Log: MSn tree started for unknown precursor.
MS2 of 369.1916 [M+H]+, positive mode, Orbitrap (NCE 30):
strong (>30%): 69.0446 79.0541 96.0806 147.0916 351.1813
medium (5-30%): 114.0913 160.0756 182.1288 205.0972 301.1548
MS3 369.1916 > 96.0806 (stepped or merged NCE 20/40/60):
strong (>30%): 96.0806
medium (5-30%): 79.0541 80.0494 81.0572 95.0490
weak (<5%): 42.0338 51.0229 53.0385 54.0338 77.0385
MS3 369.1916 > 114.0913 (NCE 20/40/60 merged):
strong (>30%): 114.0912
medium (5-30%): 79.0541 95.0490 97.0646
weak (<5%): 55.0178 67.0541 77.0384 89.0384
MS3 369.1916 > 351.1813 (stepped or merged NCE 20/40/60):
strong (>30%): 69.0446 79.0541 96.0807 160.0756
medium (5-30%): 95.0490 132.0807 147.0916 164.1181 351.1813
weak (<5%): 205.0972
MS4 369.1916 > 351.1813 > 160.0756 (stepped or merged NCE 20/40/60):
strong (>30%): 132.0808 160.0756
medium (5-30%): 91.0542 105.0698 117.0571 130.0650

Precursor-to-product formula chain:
C20H25N4O3+ -(C14H15N3O3)-> C6H10N+
C20H25N4O3+ -(C14H13N3O2)-> C6H12NO+
C20H25N4O3+ -(H2O)-> C20H23N4O2+ -(C10H13N3O)-> C10H10NO+
Predicted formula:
C20H24N4O3
Report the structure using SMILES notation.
O=C1CCc2cc(CC(=O)NC3CC(Cn4cccn4)CC3O)ccc2N1
